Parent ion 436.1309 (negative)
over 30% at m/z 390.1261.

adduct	[M+HCOO]-
neutral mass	391.1332
formula	C22H18FN3O3
neutral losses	CH2O2 (formic acid from the adduct) to 390.1261
name	3-({5-[(1R,2R)-2-(4-fluorophenyl)cyclopropaneamido]pyridin-2-yl}oxy)benzamide
smiles	NC(=O)c1cccc(Oc2ccc(NC(=O)C3CC3c3ccc(F)cc3)cn2)c1
instrument	Orbitrap ID-X
collision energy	15% (normalized)
